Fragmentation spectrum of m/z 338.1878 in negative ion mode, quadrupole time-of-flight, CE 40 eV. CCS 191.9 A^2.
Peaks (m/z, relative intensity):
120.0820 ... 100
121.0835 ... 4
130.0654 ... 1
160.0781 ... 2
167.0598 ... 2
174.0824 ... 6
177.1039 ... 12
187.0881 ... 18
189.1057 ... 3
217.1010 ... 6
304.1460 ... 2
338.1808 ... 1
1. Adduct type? [M-H]-
2. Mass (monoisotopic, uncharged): 339.1947
3. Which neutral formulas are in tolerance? C20H25N3O2 (+1.2 ppm), C15H26ClN7 (+3.7 ppm), C13H30N3O5P (+8.2 ppm), C17H29N3O2S (-8.8 ppm), C16H21N9 (+9.1 ppm); 29 CHNOPSFCl formulas within 10 ppm
4. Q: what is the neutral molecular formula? C20H25N3O2
5. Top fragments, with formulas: 187.0881 C11H11N2O-; 177.1039 C10H13N2O-; 174.0824 C10H10N2O-; 120.0820 C8H10N-
6. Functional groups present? amide; aniline nitrogen; benzene ring
7. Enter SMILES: CCc1ccccc1NC(=O)CNc1cc(C(=O)N(C)C)ccc1C
